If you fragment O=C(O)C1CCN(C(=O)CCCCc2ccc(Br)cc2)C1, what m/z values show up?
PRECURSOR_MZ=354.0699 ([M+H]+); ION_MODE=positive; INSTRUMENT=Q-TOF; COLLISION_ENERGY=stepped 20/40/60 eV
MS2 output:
large: 98.061, 116.068, 168.965, 354.070
medium: 115.055, 194.981, 239.007
small: 90.047
CCS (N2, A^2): 172.3
